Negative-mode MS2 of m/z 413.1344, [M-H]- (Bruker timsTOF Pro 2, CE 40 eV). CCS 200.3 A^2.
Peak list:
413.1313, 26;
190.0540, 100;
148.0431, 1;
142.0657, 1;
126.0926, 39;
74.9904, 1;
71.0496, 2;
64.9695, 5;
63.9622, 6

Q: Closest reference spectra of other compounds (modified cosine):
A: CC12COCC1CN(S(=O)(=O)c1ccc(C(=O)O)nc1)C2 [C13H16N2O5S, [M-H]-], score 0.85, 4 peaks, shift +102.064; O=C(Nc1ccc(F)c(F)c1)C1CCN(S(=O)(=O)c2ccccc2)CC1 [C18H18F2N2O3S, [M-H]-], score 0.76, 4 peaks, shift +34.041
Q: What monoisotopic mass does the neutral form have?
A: 414.1413
Q: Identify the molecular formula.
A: C22H23FN2O3S
Q: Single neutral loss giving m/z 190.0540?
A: C15H10FN
Q: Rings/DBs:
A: 12
Q: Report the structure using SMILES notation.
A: O=C(CCc1c(-c2ccc(F)cc2)[nH]c2ccccc12)NC1CCS(=O)(=O)CC1
